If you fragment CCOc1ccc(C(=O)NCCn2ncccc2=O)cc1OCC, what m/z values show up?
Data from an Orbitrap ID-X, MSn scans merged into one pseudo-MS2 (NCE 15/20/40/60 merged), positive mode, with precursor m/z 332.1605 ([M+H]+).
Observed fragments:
#ProductMz	RelativeIntensity (%)	Ion
332.160	12	C17H22N3O4+
193.086	83	C11H13O3+
165.055	95	C9H9O3+
137.034	32
137.023	100
81.033	54
55.018	17	C3H3O+
53.039	20
